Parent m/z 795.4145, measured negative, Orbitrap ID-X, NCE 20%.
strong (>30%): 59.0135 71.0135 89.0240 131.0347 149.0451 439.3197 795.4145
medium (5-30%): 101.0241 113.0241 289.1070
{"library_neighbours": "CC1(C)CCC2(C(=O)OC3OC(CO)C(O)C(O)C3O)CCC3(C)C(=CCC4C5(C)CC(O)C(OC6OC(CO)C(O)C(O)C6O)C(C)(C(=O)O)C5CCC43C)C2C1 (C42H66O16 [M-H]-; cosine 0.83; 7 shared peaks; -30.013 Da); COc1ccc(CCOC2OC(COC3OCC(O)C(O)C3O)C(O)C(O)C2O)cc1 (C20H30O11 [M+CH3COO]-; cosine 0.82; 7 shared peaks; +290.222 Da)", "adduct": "[M-H]-", "formula": "C41H64O15", "diagnostic_ions": "113.0241 = hexuronic-acid or hexose ring fragment, 59.0135 = acetate or sugar cross-ring ion", "rdbe": "10", "class": "Terpene glycosides", "name": "Dianchinenoside B", "smiles": "CC1(C)CCC2(C(=O)OC3OC(CO)C(O)C(O)C3O)C(O)CC3(C)C(=CCC4C5(C)CCC(OC6OCC(O)C(O)C6O)C(C)(C(=O)O)C5CCC43C)C2C1"}
